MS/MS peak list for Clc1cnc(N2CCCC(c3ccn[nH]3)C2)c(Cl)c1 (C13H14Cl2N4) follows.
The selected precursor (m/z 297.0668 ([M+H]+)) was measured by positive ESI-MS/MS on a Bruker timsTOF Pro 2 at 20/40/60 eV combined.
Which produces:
strong (>30%): 297.0674 [C13H15Cl2N4+] 174.9822 [C6H5Cl2N2+] 81.0448 [C4H5N2+] 135.0922 [C8H11N2+] 215.0141 [C9H9Cl2N2+]
medium (5-30%): 145.9563 [C5H2Cl2N+] 111.9952 [C5H3ClN+] 123.0920 [C7H11N2+] 107.0612 [C6H7N2+] 109.9795 [C5HClN+] 139.0061 [C6H4ClN2+] 80.0495 [C5H6N+]
Collision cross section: 158.9
